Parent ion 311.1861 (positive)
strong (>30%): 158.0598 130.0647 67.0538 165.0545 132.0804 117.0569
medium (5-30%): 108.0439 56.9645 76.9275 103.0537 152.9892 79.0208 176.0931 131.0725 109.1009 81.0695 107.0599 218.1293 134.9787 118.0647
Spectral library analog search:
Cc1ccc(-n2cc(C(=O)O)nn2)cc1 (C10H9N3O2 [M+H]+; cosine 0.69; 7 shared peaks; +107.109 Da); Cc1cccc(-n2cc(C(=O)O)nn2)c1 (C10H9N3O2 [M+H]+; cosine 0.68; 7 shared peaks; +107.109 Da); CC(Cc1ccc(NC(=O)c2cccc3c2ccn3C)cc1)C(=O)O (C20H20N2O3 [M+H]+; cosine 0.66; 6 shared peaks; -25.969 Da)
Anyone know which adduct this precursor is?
[M+H]+
State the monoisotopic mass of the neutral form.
310.1794
Molecular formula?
C18H22N4O
Note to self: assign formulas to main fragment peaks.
132.0804 C9H10N+; 118.0647 C8H8N+; 117.0569 C8H7N+; 109.1009 C8H13+; 108.0439 C6H6NO+; 81.0695 C6H9+; 67.0538 C5H7+
Unsaturation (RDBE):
10
Identify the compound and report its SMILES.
Cc1ccc(-n2cc(C(=O)NCCC3=CCCCC3)nn2)cc1
Proposed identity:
N-[2-(cyclohex-1-en-1-yl)ethyl]-1-(4-methylphenyl)-1H-1,2,3-triazole-4-carboxamide
Which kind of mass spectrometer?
Orbitrap ID-X
Collision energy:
60% (normalized)
